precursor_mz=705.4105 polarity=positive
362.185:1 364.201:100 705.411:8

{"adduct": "[2M+Na]+", "formula": "C20H27N3O2", "precursor_ion": "C40H54N6NaO4+", "fragments": "364.201 C20H27N3NaO2+", "instrument": "Bruker timsTOF Pro 2", "collision_energy": "20 eV", "ccs": "264.4"}
